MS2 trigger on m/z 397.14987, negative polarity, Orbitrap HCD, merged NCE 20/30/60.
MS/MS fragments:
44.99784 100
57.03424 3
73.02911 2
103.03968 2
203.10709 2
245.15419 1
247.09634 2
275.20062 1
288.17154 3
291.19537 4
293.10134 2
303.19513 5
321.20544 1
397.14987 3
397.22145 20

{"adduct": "[M+HCOO]-", "formula": "C18H24O7", "precursor_ion": "C19H25O9-", "fragments": "44.99784 CHO2-", "class": "Naphthofurans", "smiles": "C1(=O)CCC(O)C2(C)CC(OC(=O)C(C)CO)C3C(=C)C(=O)OC3C12"}
